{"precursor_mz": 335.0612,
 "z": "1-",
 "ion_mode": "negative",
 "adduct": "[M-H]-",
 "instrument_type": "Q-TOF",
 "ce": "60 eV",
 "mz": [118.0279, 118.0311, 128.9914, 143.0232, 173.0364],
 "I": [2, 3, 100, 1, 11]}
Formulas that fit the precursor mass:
C12H15F3N4S2 (-1.6 ppm), C16H14ClFN2O3 (+2.3 ppm), C8H18ClFN4O5S (+4.3 ppm), C12H15F6O2P (-8.7 ppm); 109 CHNOPSFCl formulas within 10 ppm
Neutral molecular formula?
C16H14ClFN2O3
Identify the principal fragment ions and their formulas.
128.9914 C6H3ClF-
Predicted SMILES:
CON(C)C(=O)c1ccc(NC(=O)c2cc(Cl)ccc2F)cc1
Best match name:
5-chloro-2-fluoro-N-{4-[methoxy(methyl)carbamoyl]phenyl}benzamide
